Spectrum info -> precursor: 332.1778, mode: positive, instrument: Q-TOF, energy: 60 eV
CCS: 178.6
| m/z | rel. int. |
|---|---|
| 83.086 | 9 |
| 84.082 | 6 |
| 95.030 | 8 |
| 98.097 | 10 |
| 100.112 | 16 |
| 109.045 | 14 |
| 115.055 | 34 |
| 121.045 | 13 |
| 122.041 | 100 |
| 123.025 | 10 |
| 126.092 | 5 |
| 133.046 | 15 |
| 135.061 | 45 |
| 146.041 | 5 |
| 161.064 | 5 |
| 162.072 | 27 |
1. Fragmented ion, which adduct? [M+H]+
2. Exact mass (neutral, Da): 331.1696
3. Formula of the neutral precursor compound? C18H22FN3O2
4. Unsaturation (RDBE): 9
5. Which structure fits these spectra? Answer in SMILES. c1cc(-c2nc(CCNC(=O)N3CCCC(C)C3)co2)ccc1F
